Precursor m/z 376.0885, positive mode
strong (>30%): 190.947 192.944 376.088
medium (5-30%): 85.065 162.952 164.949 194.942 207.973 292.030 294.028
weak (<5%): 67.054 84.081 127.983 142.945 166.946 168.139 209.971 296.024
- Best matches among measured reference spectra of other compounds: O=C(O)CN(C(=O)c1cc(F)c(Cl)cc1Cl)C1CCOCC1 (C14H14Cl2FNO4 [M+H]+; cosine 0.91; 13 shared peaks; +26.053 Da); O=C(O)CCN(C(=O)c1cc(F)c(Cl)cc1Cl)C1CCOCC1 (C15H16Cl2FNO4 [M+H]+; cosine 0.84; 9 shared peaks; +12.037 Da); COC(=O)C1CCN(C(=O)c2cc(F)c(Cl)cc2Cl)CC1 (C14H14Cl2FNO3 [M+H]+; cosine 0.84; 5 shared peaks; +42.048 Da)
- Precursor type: [M+H]+
- Neutral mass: 375.0804
- Which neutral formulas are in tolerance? C17H20Cl2FNO3 (+2.1 ppm), C9H18ClF4N3O6 (-2.1 ppm), C12H14FN5O8 (-3.8 ppm), C14H19ClF4NO2P (+9.1 ppm); 135 CHNOPSFCl formulas within 10 ppm
- Which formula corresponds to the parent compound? C17H20Cl2FNO3
- Precursor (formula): C17H21Cl2FNO3+
- Fragment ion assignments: 190.947 C7H2Cl2FO+; 162.952 C6H2Cl2F+; 85.065 C5H9O+
- Lost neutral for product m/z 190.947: C10H19NO2
- Best-matching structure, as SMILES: O=C(c1cc(F)c(Cl)cc1Cl)N(CC1CCCO1)CC1CCCO1
- What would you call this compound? 2,4-dichloro-5-fluoro-N,N-bis[(oxolan-2-yl)methyl]benzamide
- Which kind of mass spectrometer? Bruker timsTOF Pro 2
- Energy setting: 20/40/60 eV combined
- CCS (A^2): 179.9
